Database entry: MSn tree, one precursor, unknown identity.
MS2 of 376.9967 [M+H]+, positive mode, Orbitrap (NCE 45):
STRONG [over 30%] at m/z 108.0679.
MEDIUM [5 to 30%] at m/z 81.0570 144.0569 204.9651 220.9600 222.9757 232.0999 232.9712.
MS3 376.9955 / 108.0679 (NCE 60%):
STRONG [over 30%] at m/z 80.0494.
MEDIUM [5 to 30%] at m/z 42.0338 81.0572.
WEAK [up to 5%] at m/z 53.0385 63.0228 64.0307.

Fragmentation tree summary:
C16H14BrN2O2S+, minus C10H6BrO2S gives C6H8N2+
formula: C16H13BrN2O2S
smiles: Cc1cccc(NS(=O)(=O)c2ccc(Br)c3ccccc23)n1
